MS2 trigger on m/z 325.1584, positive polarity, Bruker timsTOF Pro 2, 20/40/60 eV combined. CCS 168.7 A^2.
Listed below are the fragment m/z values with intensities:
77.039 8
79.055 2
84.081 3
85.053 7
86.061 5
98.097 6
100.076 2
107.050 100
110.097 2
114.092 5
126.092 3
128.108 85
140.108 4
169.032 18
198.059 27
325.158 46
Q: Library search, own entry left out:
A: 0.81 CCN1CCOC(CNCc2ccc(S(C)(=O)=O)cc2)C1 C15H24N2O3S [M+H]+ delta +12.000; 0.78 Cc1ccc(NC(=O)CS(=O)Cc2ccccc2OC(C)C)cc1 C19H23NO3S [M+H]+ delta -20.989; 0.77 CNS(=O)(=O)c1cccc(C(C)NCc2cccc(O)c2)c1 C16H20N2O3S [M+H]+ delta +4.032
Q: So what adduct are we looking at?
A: [M+H]+
Q: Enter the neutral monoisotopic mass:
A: 324.1508
Q: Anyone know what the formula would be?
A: C16H24N2O3S
Q: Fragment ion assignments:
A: 198.059 C9H12NO2S+; 169.032 C8H9O2S+; 128.108 C7H14NO+; 107.050 C7H7O+; 77.039 C6H5+
Q: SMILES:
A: CS(=O)(=O)c1ccc(CNCC2CN(C3CC3)CCO2)cc1
